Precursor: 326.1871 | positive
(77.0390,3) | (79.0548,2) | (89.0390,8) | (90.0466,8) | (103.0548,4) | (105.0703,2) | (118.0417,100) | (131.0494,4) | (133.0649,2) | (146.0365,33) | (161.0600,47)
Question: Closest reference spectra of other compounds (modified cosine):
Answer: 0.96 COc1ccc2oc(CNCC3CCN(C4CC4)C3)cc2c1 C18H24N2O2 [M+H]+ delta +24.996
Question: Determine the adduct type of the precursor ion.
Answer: [M+H]+
Question: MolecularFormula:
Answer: C19H23N3O2
Question: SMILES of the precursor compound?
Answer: COc1ccc2oc(CN3CCC(Cc4cnn(C)c4)C3)cc2c1
Question: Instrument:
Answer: Bruker timsTOF Pro 2
Question: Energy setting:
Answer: 60 eV
Question: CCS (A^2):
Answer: 185.7
